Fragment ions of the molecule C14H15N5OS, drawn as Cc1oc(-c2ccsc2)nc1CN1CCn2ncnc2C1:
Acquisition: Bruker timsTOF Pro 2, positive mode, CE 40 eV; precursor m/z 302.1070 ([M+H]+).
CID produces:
tall (over 30%): 110.0063, 178.0326 [C9H8NOS+]
medium (5 to 30%): 180.0287
short (up to 5%): 69.0332, 125.0827 [C5H9N4+]
Collision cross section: 165.0
